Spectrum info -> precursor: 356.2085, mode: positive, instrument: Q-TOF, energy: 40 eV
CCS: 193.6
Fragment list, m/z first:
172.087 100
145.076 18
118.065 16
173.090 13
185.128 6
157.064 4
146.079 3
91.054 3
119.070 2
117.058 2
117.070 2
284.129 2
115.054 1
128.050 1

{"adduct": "[M+H]+", "neutral_mass": "355.2008", "precursor_ion": "C19H26N5O2+", "fragments": "172.087 C10H10N3+; 145.076 C9H9N2+; 118.065 C8H8N+", "diagnostic_ions": "91.054 = benzyl/tropylium", "formula": "C19H25N5O2", "rdbe": "10", "groups": "alcohol; secondary amine; nitrile; benzene ring", "smiles": "CC(NCC(O)CC1(C#N)CCOCC1)c1ccc(-n2cncn2)cc1", "name": "4-[2-hydroxy-3-({1-[4-(1H-1,2,4-triazol-1-yl)phenyl]ethyl}amino)propyl]oxane-4-carbonitrile"}
